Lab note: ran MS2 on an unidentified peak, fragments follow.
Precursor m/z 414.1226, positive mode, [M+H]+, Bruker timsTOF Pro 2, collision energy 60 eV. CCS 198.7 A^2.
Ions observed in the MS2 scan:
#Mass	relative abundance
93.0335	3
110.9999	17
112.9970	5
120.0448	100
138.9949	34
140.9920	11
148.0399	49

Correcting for [M+H]+, the parent compound comes out at 414.1226 - 1.0073 = 413.1153 Da.
The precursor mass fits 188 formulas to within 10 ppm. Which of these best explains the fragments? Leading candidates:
C14H17ClF5N7 -0.2 ppm, 100%
C11H23N7O6S2 +0.5 ppm, 100%
C21H20ClN3O4 +2.6 ppm, 100%
Fragment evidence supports C21H20ClN3O4 and C14H17ClF5N7 equally; accepted formula C21H20ClN3O4 at +2.6 ppm with RDBE 13.
Going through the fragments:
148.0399 C8H6NO2+, loss of C13H15ClN2O2
138.9949 C7H4ClO+, loss of C14H17N3O3
120.0448 C7H6NO+, loss of C14H15ClN2O3
110.9999 C6H4Cl+, loss of C15H17N3O4
Substructure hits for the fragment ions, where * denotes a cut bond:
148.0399 *C1Oc2ccccc2NC1=O
138.9949 *C(=O)c1cccc(Cl)c1
120.0448 *C(=O)Nc1ccccc1*
110.9999 *c1cccc(Cl)c1
Taken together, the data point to O=C1Nc2ccccc2OC1CC(=O)N1CCN(C(=O)c2cccc(Cl)c2)CC1 (C21H20ClN3O4).
